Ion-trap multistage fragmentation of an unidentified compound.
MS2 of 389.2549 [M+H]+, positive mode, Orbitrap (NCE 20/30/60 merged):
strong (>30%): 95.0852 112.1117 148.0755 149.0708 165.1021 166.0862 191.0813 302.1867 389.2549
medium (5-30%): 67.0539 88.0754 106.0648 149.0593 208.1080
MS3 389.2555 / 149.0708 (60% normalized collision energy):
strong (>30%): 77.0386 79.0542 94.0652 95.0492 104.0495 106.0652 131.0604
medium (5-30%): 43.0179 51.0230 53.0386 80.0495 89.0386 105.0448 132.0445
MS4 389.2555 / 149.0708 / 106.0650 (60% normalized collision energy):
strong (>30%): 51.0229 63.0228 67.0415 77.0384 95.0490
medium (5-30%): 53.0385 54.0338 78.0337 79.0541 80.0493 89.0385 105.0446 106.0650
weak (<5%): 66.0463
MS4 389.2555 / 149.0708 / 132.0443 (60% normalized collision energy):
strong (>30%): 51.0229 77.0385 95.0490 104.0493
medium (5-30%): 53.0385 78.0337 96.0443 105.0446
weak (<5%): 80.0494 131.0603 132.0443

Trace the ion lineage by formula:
C21H33N4O3+, minus C13H24N2O2 gives C8H9N2O+, minus CHNO gives C7H8N+
C21H33N4O3+, minus C13H24N2O2 gives C8H9N2O+, minus H3N gives C8H6NO+
Question: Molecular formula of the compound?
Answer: C21H32N4O3
Question: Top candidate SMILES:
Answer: CC(=O)Nc1cccc(CNC(=O)NCC2(N3CCOCC3)CCCCC2)c1
Question: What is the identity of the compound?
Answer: N-(3-{[({[1-(morpholin-4-yl)cyclohexyl]methyl}carbamoyl)amino]methyl}phenyl)acetamide
